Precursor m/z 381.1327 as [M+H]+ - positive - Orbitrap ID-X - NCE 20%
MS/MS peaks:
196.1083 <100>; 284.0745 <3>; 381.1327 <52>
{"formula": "C17H21ClN4O4", "smiles": "COc1ccc(Cl)cc1NC(=O)CN1CCC2(CC1)NC(=O)N(C)C2=O"}
